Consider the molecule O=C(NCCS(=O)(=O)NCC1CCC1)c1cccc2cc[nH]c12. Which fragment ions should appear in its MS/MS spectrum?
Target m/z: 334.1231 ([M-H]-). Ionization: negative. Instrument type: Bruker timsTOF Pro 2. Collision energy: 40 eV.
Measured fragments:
MZ: 63.964 64.972 93.002 114.035 116.051 141.046 148.044 159.057
Int.: 7 5 21 6 11 77 15 100
ann: [O2S-] [HO2S-] [C2H5O2S-] [C8H4N-] [C8H6N-] [C9H5N2-] [C5H10NO2S-] [C9H7N2O-]
Ion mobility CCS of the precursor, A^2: 170.7
